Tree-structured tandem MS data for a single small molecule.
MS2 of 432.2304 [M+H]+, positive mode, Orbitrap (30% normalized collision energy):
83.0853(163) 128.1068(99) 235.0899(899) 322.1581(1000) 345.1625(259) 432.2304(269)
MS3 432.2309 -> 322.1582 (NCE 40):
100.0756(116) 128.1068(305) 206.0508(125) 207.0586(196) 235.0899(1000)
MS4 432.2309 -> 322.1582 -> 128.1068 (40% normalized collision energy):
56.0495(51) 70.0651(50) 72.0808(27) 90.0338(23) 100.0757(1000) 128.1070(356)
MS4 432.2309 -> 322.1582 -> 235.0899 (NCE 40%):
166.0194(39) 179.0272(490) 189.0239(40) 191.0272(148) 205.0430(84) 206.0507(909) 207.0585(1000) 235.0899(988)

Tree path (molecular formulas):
C23H34N3O3S+ -(C7H10O)-> C16H24N3O2S+ -(C9H10N2OS)-> C7H14NO+
C23H34N3O3S+ -(C7H10O)-> C16H24N3O2S+ -(C4H9NO)-> C12H15N2OS+
{"formula": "C23H33N3O3S", "smiles": "CCOc1cccc2sc(N(CCCN3CCOCC3)C(=O)C3CCCCC3)nc12"}
